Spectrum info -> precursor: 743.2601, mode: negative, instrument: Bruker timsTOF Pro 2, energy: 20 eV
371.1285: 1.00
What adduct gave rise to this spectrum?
[2M-H]-
Anyone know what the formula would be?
C16H24N2O6S
Label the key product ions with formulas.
371.1285 C16H23N2O6S-
